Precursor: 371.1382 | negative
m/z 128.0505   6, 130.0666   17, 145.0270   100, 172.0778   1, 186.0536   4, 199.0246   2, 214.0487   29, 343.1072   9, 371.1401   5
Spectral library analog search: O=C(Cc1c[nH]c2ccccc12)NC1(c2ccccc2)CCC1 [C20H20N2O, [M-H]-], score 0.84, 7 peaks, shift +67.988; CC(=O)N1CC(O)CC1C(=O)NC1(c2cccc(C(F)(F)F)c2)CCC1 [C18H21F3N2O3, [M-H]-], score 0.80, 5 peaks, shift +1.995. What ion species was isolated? [M-H]-. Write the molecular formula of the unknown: C21H19F3N2O. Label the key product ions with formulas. 343.1072 C19H14F3N2O-, 214.0487 C10H7F3NO-, 186.0536 C9H7F3N-, 145.0270 C7H4F3-, 130.0666 C9H8N-, 128.0505 C9H6N-. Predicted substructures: amide; benzene ring; indole; trifluoromethyl. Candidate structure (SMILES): O=C(Cc1c[nH]c2ccccc12)NC1(c2cccc(C(F)(F)F)c2)CCC1. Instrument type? Bruker timsTOF Pro 2. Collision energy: 40 eV. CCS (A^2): 185.6.
